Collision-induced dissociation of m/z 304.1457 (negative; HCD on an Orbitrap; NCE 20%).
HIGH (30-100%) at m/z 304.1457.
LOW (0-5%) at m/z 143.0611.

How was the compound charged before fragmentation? [M-H]-
What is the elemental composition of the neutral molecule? C19H19N3O
What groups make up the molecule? amide, benzene ring, pyrazole
Connectivity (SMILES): CC(C)c1cccc(NC(=O)c2ccc(-n3cccn3)cc2)c1
